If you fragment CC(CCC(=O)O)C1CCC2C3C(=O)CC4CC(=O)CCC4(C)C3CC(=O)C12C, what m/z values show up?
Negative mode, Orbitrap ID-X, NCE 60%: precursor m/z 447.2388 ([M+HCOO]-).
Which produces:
m/z = 44.9977 69.0341 71.0497 109.0654 147.0810 205.1592 215.1430 249.1484 269.1898 313.1793 331.1895
Relative = 41 26 15 19 17 15 46 100 17 15 36
